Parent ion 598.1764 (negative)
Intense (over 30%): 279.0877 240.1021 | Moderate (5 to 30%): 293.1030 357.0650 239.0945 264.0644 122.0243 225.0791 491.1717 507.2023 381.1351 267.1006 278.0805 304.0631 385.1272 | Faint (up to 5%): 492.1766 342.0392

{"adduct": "[M-H]-", "candidate_formulas": "C31H29N5O6S (-0.3 ppm), C32H27F6N3S (+1.1 ppm), C23H28ClF2N9O6 (+2.9 ppm), C23H33F4N5O5S2 (-3.8 ppm); 360 CHNOPSFCl formulas within 5 ppm", "formula": "C31H29N5O6S", "class": "Benzenoids > Benzene and substituted derivatives > Anilides", "smiles": "COc1cc(Nc2nc3ccccc3nc2NS(=O)(=O)c2ccc(NC(=O)c3ccc(C)c(OC)c3)cc2)cc(OC)c1", "instrument": "Orbitrap ID-X", "collision_energy": "NCE 45%"}
